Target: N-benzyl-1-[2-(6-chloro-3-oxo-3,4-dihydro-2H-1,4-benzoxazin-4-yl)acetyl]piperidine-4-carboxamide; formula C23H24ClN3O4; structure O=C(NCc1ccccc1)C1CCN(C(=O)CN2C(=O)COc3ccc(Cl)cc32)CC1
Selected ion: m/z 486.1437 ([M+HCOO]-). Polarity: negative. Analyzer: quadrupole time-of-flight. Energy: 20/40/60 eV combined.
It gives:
+++ (over 30%): m/z 440.139, 221.997, 217.134
++ (5 to 30%): m/z 394.132, 179.986, 150.012
+ (up to 5%): m/z 486.141, 196.015, 194.000, 166.005, 151.990
